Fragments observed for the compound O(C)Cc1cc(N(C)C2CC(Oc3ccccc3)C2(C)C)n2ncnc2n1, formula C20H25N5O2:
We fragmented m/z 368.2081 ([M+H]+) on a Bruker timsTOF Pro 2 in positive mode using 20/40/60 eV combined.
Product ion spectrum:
368.209 / 100% (C20H26N5O2+)
194.105 / 67% (C8H12N5O+)
81.070 / 26% (C6H9+)
133.066 / 25% (C9H9O+)
79.055 / 18% (C6H7+)
105.071 / 13% (C8H9+)
107.050 / 12% (C7H7O+)
162.079 / 9% (C7H8N5+)
175.113 / 9% (C12H15O+)
68.050 / 9%
91.055 / 7% (C7H7+)
77.039 / 7% (C6H5+)
147.077 / 6%
145.066 / 4% (C10H9O+)
115.055 / 4% (C9H7+)
146.073 / 4%
